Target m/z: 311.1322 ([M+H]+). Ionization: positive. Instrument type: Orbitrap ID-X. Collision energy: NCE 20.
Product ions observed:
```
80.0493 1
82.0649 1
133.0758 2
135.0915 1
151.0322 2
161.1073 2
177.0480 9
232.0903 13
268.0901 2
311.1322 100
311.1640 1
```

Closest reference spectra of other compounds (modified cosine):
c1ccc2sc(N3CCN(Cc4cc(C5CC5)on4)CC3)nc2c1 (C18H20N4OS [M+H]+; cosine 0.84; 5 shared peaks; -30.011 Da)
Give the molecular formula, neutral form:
C17H18N4S
Assign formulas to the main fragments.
232.0903 C12H14N3S+; 177.0480 C9H9N2S+
Proposed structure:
C(c1ccncc1)N1CCN(c2nsc3ccccc23)CC1
Chemical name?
3-{4-[(pyridin-4-yl)methyl]piperazin-1-yl}-1,2-benzothiazole
